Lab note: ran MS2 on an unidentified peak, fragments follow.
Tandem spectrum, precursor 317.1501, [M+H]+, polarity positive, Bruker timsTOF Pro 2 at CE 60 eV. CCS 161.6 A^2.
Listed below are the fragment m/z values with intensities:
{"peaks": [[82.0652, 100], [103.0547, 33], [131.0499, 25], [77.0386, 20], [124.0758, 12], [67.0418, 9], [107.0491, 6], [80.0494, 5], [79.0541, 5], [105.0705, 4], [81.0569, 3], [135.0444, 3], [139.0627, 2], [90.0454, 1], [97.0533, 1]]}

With [M+H]+ as the ion type, we get M = 317.1501 - 1.0073 = 316.1428.
Q: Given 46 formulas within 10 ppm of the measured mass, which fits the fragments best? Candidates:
C10H20N8O2S -0.5 ppm, 99%
C17H20N2O4 +1.6 ppm, 99%
C11H21N6O3P +4.9 ppm, 99%
Coverage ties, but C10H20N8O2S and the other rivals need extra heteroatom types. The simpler C17H20N2O4 is right (+1.6 ppm; RDBE 9).
Proposed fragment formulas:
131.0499 C9H7O+, loss of C8H14N2O3
124.0758 C7H10NO+, loss of C10H11NO3
107.0491 C7H7O+, loss of C10H14N2O3
103.0547 C8H7+, loss of C9H14N2O4
82.0652 C5H8N+, loss of C12H13NO4
77.0386 C6H5+, loss of C11H16N2O4; phenyl
67.0418 C4H5N+, loss of C13H16NO4
Fragment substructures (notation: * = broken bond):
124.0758 *C(C)c1c(C)noc1C
107.0491 *C(=O)c1ccc(*)cc1
103.0547 *CCc1ccc(*)cc1
77.0386 *c1ccc(*)cc1
Verdict: Cc1noc(C)c1C(C)NC(=O)CCc1ccc(C(=O)O)cc1 (formula C17H20N2O4).
